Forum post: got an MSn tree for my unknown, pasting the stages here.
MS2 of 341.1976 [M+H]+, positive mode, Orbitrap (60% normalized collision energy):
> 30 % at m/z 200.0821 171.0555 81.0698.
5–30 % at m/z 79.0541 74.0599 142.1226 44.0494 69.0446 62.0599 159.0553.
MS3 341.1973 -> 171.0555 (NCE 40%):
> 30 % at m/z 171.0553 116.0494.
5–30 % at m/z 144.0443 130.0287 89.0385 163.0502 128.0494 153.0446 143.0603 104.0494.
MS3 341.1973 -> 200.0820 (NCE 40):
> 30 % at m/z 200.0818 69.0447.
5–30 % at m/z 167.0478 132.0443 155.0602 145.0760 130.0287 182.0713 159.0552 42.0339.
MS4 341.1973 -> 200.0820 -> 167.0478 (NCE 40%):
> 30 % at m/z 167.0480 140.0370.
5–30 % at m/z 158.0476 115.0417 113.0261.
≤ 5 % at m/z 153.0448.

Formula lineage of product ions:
C19H25N4O2+ -(C9H18N2O)-> C10H7N2O+
C19H25N4O2+ -(C8H15NO)-> C11H10N3O+ -(CH5O)-> C10H5N3+
FORMULA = C19H24N4O2
SMILES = Cn1cc(NC(=O)N2CCOC3(CCCC3)C2)c(-c2ccccc2)n1
